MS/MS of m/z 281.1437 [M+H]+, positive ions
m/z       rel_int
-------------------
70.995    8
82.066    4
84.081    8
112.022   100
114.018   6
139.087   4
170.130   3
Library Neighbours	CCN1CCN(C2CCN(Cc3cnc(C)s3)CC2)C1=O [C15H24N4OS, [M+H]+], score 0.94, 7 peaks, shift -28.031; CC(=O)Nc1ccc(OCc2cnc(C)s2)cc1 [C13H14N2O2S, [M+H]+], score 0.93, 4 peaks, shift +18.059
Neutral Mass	280.1358
Formula	C13H20N4OS
Smiles	N1(Cc2cnc(C)s2)CCC(N2CCNC2=O)CC1
Name	1-{1-[(2-methyl-1,3-thiazol-5-yl)methyl]piperidin-4-yl}imidazolidin-2-one
Instrument	Bruker timsTOF Pro 2
Collision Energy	40 eV
Ccs	162.5
